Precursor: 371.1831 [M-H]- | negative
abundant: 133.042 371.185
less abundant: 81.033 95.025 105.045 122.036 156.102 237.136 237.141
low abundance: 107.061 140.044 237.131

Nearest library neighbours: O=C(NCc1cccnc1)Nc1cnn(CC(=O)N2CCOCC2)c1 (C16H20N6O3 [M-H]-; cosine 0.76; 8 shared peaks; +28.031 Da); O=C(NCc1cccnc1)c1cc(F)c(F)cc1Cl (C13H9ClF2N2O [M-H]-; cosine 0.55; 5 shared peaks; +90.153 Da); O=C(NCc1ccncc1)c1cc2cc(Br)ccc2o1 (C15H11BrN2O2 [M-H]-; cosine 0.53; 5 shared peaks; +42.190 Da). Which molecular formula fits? C18H24N6O3. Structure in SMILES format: c1ccncc1CNC(=O)Nc1cnn(CC(=O)N2CC(C)OC(C)C2)c1. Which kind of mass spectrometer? Bruker timsTOF Pro 2. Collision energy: 20/40/60 eV combined. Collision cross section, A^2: 190.6.
